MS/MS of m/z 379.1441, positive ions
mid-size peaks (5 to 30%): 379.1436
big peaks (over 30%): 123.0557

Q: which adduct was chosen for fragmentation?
[M+H]+
Possible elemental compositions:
C17H22N4O4S (+1.7 ppm), C15H29Cl2FO5 (-2.1 ppm), C13H22N4O9 (-4.9 ppm), C13H15F5N8 (+7.5 ppm), C10H23FN4O10 (-7.9 ppm); 123 CHNOPSFCl formulas within 10 ppm
Deduce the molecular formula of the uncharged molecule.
C17H22N4O4S
Peak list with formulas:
123.0557 C6H7N2O+
Precursor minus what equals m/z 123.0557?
C11H16N2O3S
Q: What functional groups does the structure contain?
amide, methoxy, sulfonamide, benzene ring, piperazine, pyrazole
Connectivity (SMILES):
COc1ccc(S(=O)(=O)N2CCN(C(=O)c3cnn(C)c3C)CC2)cc1
Proper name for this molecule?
1-(1,5-dimethyl-1H-pyrazole-4-carbonyl)-4-(4-methoxybenzenesulfonyl)piperazine
Instrument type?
Bruker timsTOF Pro 2
Which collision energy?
20 eV
Collision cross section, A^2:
188.7
